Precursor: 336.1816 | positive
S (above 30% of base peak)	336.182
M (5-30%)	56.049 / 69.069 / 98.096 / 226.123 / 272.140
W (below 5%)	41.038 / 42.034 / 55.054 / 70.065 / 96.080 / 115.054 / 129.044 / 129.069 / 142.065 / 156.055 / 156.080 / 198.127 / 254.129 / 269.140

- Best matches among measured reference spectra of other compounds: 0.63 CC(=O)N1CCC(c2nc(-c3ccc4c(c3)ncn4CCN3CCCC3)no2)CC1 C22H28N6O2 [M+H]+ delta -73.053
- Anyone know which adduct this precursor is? [M+H]+
- Elemental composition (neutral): C19H21N5O
- Substructures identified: benzene ring; piperidine
- Putative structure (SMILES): CC1CCN(c2nnc(-c3nc(C4CC4)no3)c3ccccc23)CC1
- What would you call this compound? 1-(3-CYCLOPROPYL-1,2,4-OXADIAZOL-5-YL)-4-(4-METHYLPIPERIDIN-1-YL)PHTHALAZINE
- Instrument: Orbitrap ID-X
- Which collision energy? NCE 20/45/60 merged
